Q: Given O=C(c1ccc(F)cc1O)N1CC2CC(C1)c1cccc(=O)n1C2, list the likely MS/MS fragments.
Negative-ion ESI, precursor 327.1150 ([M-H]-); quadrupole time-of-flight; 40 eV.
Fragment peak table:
108.0455(23); 110.0174(29); 111.0255(81); 120.0448(22); 136.0207(28); 146.0604(32); 154.0308(63); 160.0763(30); 162.0921(35); 168.0463(40); 189.1028(24); 327.1157(100)
CCS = 174.2
